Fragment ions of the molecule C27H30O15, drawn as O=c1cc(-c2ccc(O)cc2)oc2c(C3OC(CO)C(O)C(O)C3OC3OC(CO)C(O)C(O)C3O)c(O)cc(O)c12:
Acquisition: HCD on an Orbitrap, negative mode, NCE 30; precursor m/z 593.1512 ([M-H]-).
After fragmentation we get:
(59.0136, 486) (C2H3O2-);
(71.0136, 269) (C3H3O2-);
(89.0242, 373) (C3H5O3-);
(101.0243, 352) (C4H5O3-);
(113.0243, 134) (C5H5O3-);
(119.0349, 202) (C4H7O4-);
(285.0390, 110) (C15H9O6-);
(293.0442, 1000) (C17H9O5-);
(311.0544, 96) (C17H11O6-);
(323.0543, 76) (C18H11O6-);
(341.0643, 72) (C18H13O7-);
(413.0860, 799) (C21H17O9-)
